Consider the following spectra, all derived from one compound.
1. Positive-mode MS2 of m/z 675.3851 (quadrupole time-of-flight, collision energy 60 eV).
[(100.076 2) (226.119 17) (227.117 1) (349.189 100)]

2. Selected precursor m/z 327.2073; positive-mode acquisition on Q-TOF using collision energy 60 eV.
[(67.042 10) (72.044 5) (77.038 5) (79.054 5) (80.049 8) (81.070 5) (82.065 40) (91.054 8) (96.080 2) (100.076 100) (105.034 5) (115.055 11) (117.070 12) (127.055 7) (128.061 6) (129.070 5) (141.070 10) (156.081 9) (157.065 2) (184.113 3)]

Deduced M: 326.1979 from 675.3851 as [2M+Na]+; 326.2000 from 327.2073 as [M+H]+.
{"formula": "C20H26N2O2", "fragments": "from the [M+H]+ precursor, 117.070 C9H9+, 115.055 C9H7+, 100.076 C5H10NO+, 82.065 C5H8N+, 67.042 C4H5N+", "smiles": "O=C(NCC1=CCCC1)N1CCCC2OC(c3ccccc3)CC21"}
